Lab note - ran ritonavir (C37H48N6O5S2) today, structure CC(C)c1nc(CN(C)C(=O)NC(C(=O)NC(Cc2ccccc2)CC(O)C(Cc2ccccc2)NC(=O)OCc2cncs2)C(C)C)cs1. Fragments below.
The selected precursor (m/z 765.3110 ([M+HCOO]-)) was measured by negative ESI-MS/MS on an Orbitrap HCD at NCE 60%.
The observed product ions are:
0-5%:
91.0546 97.0040 101.0426 117.0705
5-30%:
98.0116 169.0796 208.1079
30-100%:
141.0662
